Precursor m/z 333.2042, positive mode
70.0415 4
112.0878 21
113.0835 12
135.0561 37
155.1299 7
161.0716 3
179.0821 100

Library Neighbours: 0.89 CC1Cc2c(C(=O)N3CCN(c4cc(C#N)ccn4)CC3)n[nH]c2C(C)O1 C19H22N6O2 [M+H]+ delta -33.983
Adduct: [M+H]+
Candidate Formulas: C14H29N4O3P (-2.4 ppm), C16H24N6O2 (+2.6 ppm), C24H25F (+8.7 ppm), C16H26F6 (+9.2 ppm), C21H24N4 (-9.6 ppm); 28 CHNOPSFCl formulas within 10 ppm
Formula: C16H24N6O2
Smiles: CC1Cc2c(C(=O)N(C)Cc3nncn3C(C)C)n[nH]c2C(C)O1
Instrument: Bruker timsTOF Pro 2
Collision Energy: 40 eV
Ccs: 186.0
